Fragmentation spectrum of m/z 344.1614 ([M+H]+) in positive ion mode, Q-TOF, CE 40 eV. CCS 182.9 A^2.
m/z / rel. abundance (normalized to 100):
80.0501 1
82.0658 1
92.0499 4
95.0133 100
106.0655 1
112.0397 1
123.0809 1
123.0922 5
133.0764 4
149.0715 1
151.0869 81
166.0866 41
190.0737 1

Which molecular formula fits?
C18H21N3O4
Structure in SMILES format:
Cc1ccc2c(n1)OCCN2C(=O)C(NC(=O)c1ccco1)C(C)C
